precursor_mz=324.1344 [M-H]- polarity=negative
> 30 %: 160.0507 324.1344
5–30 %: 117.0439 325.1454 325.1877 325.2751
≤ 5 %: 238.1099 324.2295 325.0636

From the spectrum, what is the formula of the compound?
C18H19N3O3
MS2 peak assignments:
160.0507 C8H6N3O-, 117.0439 C7H5N2-
Annotation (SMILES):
COc1ccc(CCNc2nc3ccccc3c(=O)[nH]2)cc1OC
MS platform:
Bruker timsTOF Pro 2
CE:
20 eV
Collision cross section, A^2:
194.2
